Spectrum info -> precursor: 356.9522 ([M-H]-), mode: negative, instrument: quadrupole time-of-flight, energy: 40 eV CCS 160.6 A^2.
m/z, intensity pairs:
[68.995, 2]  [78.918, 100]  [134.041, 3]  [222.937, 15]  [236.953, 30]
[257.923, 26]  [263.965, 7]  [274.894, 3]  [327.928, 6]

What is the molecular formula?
C10H10BrF3N2O2S
What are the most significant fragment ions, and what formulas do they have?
327.928 C9H6BrF3NO2S-; 257.923 C8H5BrNO2S-; 222.937 C7H3BrF3-; 78.918 Br-
The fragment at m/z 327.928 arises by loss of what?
CH3N
Structure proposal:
O=S(=O)(NC1CNC1)c1ccc(Br)cc1C(F)(F)F
